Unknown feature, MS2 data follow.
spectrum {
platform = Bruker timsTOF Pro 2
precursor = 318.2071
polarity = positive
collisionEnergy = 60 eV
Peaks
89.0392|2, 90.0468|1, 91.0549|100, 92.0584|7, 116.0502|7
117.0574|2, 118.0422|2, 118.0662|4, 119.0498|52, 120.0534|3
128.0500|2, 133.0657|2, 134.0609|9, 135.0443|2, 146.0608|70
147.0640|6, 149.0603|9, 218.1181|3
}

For [M+H]+ the neutral molecule weighs 318.2071 - 1.0073 = 317.1998.
Candidate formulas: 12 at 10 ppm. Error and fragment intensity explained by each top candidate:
C19H27NO3 +2.3 ppm, 94%
C17H24FN5 -5.5 ppm, 42%
C13H28N5O2P +5.6 ppm, 40%
C12H24FN7O2 +7.2 ppm, 43%
Final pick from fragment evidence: C19H27NO3, at +2.3 ppm, RDBE 7.
The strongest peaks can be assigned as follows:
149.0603 C9H9O2+, loss of C10H19NO
146.0608 C9H8NO+, loss of C10H20O2
134.0609 C8H8NO+, loss of C11H20O2
119.0498 C8H7O+, loss of C11H21NO2
118.0662 C8H8N+, loss of C11H20O3
116.0502 C8H6N+, loss of C11H22O3
91.0549 C7H7+, loss of C12H21NO3; benzyl/tropylium
Identification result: 4-(cyclopentyloxy)-1-[2-(methoxymethyl)benzoyl]piperidine (C19H27NO3) with SMILES COCc1ccccc1C(=O)N1CCC(OC2CCCC2)CC1.
